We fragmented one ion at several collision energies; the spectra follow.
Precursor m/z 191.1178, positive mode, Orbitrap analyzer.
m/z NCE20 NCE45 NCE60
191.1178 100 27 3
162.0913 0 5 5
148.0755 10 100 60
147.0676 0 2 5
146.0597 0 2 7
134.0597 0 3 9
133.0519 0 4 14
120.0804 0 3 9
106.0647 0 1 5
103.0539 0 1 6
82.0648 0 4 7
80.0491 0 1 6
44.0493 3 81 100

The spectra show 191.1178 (C11H15N2O+) as the strongest signal at low energy, with 44.0493 (C2H6N+) taking its place at high energy.
1. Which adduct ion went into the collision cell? [M+H]+
2. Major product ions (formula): 148.0755 C9H10NO+, 133.0519 C8H7NO+, 44.0493 C2H6N+
3. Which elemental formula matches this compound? C11H14N2O
4. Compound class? Lupin alkaloids / Cytisine and derivatives
5. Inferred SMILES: O=c1cccc2n1CC1CNCC2C1
6. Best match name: Cytisine
7. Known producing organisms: Laburnum anagyroides, Baptisia australis and others
